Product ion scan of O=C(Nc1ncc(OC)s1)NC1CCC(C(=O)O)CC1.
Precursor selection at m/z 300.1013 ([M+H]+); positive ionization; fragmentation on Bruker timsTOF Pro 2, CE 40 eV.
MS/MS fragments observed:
131.0279 (999, C4H7N2OS+), 116.0043 (844, C3H4N2OS+), 88.0090 (232, C2H4N2S+), 89.0062 (84), 157.0071 (71, C5H5N2O2S+), 133.0240 (59), 81.0699 (48, C6H9+), 118.0002 (47)
